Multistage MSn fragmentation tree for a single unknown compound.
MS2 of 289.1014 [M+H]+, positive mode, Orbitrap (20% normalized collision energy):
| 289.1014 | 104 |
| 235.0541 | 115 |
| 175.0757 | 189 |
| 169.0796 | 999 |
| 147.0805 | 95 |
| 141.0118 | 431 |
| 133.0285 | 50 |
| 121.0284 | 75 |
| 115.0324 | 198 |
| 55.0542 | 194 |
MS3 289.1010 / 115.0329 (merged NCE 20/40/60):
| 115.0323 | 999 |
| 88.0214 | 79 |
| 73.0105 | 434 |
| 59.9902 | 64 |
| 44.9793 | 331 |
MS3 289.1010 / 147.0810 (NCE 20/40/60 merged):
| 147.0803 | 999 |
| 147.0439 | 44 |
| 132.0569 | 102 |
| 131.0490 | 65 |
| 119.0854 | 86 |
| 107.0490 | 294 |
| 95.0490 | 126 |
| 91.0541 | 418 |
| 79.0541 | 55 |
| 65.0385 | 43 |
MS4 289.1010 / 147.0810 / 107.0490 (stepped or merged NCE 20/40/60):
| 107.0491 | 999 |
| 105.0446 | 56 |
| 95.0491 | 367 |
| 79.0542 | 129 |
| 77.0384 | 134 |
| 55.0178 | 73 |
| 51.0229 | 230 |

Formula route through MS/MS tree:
C15H17N2O2S+, minus C11H10O2 gives C4H7N2S+
C15H17N2O2S+, minus C5H6N2OS gives C10H11O+, minus C3H4 gives C7H7O+
formula: C15H16N2O2S
smiles: C1CC1COc1ccccc1C(=O)Nc1ncc(C)s1
